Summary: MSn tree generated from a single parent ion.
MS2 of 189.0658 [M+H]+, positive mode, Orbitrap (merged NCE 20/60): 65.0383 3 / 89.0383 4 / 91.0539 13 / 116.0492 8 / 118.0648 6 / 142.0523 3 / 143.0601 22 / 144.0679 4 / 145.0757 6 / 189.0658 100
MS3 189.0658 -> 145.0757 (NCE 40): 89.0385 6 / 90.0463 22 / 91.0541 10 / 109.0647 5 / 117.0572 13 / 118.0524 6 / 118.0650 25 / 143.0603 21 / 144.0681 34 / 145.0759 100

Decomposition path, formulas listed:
C10H9N2O2+ -(CO2)-> C9H9N2+
Q: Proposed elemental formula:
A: C10H8N2O2
Q: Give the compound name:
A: 7-Methylquinoxaline-6-carboxylic acid
Q: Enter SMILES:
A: Cc1cc2nccnc2cc1C(=O)O
